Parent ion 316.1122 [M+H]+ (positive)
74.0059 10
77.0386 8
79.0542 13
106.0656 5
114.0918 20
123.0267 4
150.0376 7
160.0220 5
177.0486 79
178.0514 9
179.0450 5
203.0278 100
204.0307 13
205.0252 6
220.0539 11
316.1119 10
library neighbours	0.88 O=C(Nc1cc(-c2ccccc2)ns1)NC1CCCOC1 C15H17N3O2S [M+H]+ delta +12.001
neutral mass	315.1041
formula	C16H17N3O2S
diagnostic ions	77.0386 = phenyl
rdbe	10
smiles	O=C(Nc1cc(-c2ccccc2)ns1)NC1C=CC(CO)C1
instrument	Bruker timsTOF Pro 2
collision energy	20/40/60 eV combined
ccs	176.6
